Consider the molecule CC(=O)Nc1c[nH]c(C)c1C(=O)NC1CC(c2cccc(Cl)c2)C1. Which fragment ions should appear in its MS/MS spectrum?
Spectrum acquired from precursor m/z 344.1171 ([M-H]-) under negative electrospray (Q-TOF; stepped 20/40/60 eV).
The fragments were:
344.117:100[C18H19ClN3O2-] 137.072:72[C7H9N2O-] 95.062:32[C5H7N2-] 163.052:14[C8H7N2O2-] 302.107:10[C16H17ClN3O-] 119.061:3[C7H7N2-] 120.032:2
CCS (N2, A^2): 191.6
